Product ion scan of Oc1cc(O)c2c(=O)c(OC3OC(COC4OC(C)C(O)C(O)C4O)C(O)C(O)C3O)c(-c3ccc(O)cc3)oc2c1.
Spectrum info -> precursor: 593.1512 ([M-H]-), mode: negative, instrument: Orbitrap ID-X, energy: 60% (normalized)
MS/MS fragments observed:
m/z 284.0320 (100)
m/z 255.0292 (66)
m/z 285.0399 (26)
m/z 227.0343 (24)
m/z 256.0370 (7)
m/z 229.0499 (7)
m/z 257.0449 (6)
m/z 151.0030 (3)
